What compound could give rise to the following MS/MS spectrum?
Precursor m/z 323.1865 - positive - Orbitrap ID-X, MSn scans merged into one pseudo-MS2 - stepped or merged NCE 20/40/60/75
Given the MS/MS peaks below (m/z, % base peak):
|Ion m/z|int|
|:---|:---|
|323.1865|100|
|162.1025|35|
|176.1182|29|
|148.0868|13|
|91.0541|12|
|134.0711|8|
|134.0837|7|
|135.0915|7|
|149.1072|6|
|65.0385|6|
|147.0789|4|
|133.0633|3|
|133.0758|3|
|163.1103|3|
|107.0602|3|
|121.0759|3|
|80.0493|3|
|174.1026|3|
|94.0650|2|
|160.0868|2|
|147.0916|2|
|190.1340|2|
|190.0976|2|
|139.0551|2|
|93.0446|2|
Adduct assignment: [M+H]+. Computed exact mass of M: 322.1794. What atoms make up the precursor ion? C19H23N4O+. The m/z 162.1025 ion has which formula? C9H12N3+. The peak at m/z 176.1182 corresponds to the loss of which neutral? C9H9NO. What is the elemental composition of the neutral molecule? C19H22N4O. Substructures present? lactam, benzene ring, piperazine, pyrimidine. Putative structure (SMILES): O=C1CN(c2ncnc3c2CCCC3)CCN1Cc1ccccc1.
